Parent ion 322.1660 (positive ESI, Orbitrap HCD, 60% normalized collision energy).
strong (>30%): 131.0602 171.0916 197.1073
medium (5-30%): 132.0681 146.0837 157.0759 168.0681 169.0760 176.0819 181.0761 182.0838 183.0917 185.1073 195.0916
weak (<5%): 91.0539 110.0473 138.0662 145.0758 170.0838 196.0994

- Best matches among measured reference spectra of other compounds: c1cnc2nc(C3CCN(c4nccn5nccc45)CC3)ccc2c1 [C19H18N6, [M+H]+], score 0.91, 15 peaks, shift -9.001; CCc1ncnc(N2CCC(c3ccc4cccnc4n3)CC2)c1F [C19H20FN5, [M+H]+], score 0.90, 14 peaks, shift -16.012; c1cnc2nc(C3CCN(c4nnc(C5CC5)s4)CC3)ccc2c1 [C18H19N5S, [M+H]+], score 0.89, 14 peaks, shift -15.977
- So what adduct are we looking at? [M+H]+
- Neutral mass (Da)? 321.1590
- Which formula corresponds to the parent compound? C18H19N5O
- Which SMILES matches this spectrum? C1CN(c2cc(OC)ncn2)CCC1c1ccc2cccnc2n1
